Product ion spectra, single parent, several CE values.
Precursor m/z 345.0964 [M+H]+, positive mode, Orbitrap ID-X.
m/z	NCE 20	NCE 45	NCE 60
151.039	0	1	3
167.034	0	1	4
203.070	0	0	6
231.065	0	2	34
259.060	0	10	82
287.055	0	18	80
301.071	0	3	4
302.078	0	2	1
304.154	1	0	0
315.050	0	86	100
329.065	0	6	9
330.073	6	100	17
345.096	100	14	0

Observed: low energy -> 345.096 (C18H17O7+) base peak; high energy -> 315.050 (C16H11O7+) base peak.
Fragment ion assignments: 330.073 C17H14O7+, 315.050 C16H11O7+, 287.055 C15H11O6+
Which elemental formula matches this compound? C18H16O7
Identify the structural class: Phenylpropanoids and polyketides > Flavonoids
Biosynthetic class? Shikimates and Phenylpropanoids; Flavonoids; Flavonols
Name: Ayanin
Predicted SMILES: COc1cc(O)c2c(=O)c(OC)c(-c3ccc(OC)c(O)c3)oc2c1
